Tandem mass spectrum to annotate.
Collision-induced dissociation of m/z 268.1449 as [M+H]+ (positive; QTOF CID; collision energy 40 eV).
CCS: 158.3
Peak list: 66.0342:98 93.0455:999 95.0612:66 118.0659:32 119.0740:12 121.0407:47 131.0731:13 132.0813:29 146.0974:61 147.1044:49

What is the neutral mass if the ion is [M+H]+? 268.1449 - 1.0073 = 267.1376 Da.
Neutral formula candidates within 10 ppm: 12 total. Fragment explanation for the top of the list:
C16H17N3O +1.7 ppm, 100%
C13H18FN3O2 -2.6 ppm, 100%
C14H22NO2P -4.5 ppm, 21%
C9H14FN9 +7.5 ppm, 97%
Result: C16H17N3O (+1.7 ppm, RDBE 10). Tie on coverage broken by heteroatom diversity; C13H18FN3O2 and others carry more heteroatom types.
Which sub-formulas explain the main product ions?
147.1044 C10H13N+, loss of C6H5N2O
146.0974 C10H12N+, loss of C6H6N2O
95.0612 C5H7N2+, loss of C11H11NO
93.0455 C5H5N2+, loss of C11H13NO
66.0342 C4H4N+, loss of C12H14N2O
For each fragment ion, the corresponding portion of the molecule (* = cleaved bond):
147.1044 *N1CCCCc2ccccc21
146.0974 *N1CCCCc2ccccc21
95.0612 *c1cnc(C)cn1
93.0455 *c1cnc(C)cn1
With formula C16H17N3O, the structure that explains the spectrum is Cc1cnc(C(=O)N2CCCCc3ccccc32)cn1.
